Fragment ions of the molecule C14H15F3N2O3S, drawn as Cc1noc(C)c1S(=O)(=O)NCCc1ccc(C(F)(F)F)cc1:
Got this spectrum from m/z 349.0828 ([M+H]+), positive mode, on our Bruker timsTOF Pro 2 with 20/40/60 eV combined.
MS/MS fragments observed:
Strong (>30%): 117.9967; 141.0519; 153.0516; 160.0072 [C5H6NO3S+]; 189.0336; 329.0765 [C14H15F2N2O3S+] | Medium (5-30%): 91.0551; 133.0458; 162.0050; 173.0579 [C9H8F3+]; 331.0742 [C14H14F3N2O2S+]; 349.0829 [C14H16F3N2O3S+]
